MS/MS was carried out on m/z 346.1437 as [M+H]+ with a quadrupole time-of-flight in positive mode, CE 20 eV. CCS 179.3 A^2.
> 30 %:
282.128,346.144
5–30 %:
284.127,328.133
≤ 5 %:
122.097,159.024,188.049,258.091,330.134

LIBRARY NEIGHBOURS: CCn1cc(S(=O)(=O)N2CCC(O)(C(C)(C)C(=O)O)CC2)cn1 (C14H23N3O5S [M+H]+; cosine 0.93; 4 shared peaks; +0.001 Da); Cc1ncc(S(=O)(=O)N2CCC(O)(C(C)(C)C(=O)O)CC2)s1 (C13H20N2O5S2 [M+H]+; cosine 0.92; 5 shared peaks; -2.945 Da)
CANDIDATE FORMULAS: C13H21FN5O3P (-0.5 ppm), C14H23N3O5S (+1.7 ppm), C11H19N7O6 (-9.4 ppm); 63 CHNOPSFCl formulas within 10 ppm
FORMULA: C14H23N3O5S
FRAGMENTS: 328.133 C14H22N3O4S+; 282.128 C13H20N3O2S+
SMILES: Cn1ncc(C)c1S(=O)(=O)N1CCC(O)(C(C)(C)C(=O)O)CC1
NAME: 2-{1-[(1,4-dimethyl-1H-pyrazol-5-yl)sulfonyl]-4-hydroxypiperidin-4-yl}-2-methylpropanoic acid
